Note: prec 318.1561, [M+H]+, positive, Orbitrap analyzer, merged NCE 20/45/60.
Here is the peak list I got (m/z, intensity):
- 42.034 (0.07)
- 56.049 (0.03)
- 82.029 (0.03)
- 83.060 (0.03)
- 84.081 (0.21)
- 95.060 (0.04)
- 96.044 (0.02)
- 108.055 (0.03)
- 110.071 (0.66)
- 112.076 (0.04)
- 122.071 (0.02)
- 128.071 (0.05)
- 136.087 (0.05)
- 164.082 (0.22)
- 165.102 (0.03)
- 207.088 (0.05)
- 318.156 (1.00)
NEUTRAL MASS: 317.1488
PRECURSOR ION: C15H20N5O3+
FORMULA: C15H19N5O3
GROUPS: lactam; imide; urea; piperidine; pyrazole
SMILES: Cn1cc(N2CCC(N3C(=O)C4CCCCN4C3=O)C2=O)cn1
